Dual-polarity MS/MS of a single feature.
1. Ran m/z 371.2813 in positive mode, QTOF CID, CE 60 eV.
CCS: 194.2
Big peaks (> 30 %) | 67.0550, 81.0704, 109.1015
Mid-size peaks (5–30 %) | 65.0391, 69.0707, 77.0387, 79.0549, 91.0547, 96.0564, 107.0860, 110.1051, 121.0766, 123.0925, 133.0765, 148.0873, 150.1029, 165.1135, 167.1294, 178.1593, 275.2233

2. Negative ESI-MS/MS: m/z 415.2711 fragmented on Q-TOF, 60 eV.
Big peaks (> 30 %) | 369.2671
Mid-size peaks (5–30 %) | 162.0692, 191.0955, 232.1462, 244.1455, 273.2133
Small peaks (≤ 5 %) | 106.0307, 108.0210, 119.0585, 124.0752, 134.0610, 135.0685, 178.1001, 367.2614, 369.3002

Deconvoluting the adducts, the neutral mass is 370.2740 from 371.2813 as [M+H]+, 370.2729 from 415.2711 as [M+HCOO]-.
{"formula": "C22H34N4O", "fragments": "from the [M+HCOO]- precursor, 369.2671 C22H33N4O-; 244.1455 C14H18N3O-; 232.1462 C13H18N3O-; 191.0955 C9H11N4O-; 162.0692 C8H8N3O-", "smiles": "N(C(=O)C1CCCC1)c1c[nH]nc1C1CCCN(CC23CCC(CC2)C3)C1", "name": "N-{3-[1-({bicyclo[2.2.1]heptan-1-yl}methyl)piperidin-3-yl]-1H-pyrazol-4-yl}cyclopentanecarboxamide"}
